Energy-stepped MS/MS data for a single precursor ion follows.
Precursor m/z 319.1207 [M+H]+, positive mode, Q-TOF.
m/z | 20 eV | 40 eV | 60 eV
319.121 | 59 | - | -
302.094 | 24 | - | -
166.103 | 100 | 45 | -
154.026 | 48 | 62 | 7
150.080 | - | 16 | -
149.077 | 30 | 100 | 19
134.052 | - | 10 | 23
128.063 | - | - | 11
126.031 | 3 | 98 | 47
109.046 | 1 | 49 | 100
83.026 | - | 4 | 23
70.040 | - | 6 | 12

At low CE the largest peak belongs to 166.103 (C10H13FN+); by high CE, 109.046 (C7H6F+) is largest.
Molecular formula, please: C15H15FN4O3. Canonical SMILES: CC1c2cc(F)ccc2CCN1C(=O)c1[nH]c(=O)[nH]c(=O)c1N.
